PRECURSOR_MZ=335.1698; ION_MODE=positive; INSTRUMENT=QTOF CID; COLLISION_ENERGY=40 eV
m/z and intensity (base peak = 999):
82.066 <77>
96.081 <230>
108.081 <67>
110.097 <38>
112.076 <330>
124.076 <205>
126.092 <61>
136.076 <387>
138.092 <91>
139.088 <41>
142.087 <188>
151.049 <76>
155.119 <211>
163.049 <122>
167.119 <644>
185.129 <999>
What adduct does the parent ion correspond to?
[M+H]+
Monoisotopic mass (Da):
334.1617
Precursor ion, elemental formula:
C14H22F3N4O2+
Loss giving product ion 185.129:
C5H5F3N2
Anyone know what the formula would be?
C14H21F3N4O2
Unsaturation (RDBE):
5
Which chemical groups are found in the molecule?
amide, alcohol, tertiary amine, piperidine, imidazole, trifluoromethyl
Structure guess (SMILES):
CNC(=O)CC1(O)CCCN(Cc2nccn2CC(F)(F)F)C1
